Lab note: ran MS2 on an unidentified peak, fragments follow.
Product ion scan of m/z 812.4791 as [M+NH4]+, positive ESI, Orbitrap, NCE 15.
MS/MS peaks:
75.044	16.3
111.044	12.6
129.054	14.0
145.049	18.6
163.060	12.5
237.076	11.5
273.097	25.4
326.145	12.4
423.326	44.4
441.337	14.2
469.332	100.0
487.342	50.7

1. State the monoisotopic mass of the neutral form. 794.4453
2. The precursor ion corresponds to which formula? C42H70NO14+
3. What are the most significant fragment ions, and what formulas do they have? 487.342 C30H47O5+, 469.332 C30H45O4+, 441.337 C29H45O3+, 423.326 C29H43O2+, 273.097 C12H17O7+, 145.049 C6H9O4+, 129.054 C6H9O3+, 75.044 C3H7O2+
4. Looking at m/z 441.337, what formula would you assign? C29H45O3+
5. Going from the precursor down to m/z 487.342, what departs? C12H23NO9
6. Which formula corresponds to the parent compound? C42H66O14
7. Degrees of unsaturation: 10
8. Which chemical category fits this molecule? Lipids and lipid-like molecules > Prenol lipids > Terpene glycosides
9. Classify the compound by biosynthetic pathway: Terpenoids; Triterpenoids; Ursane and Taraxastane triterpenoids
10. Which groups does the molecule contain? carboxylic acid, alcohol, glycoside
11. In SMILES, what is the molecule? C12(C(=O)O)CCC3(C(=O)O)CCC(C)C(C)C3C1=CCC1C3(C)CCC(OC4OC(C)C(O)C(OC5OC(CO)C(O)C(O)C5O)C4O)C(C)(C)C3CCC12C
12. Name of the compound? Quinovic acid glycoside 2
